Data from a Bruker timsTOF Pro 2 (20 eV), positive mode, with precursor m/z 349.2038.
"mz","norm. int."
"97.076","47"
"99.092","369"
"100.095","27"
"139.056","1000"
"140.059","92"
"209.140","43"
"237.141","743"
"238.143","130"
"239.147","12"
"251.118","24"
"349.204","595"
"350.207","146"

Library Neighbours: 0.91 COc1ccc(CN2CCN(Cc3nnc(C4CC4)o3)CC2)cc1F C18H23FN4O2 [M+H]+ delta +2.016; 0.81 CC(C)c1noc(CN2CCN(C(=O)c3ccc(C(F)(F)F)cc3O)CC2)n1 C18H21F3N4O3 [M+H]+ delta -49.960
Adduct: [M+H]+
Formula: C18H25FN4O2
Groups: methoxy, tertiary amine, benzene ring, piperazine, aryl fluoride
Name: 1-[(3-fluoro-4-methoxyphenyl)methyl]-4-{[5-(propan-2-yl)-1,3,4-oxadiazol-2-yl]methyl}piperazine
Smiles: COc1ccc(CN2CCN(Cc3nnc(C(C)C)o3)CC2)cc1F
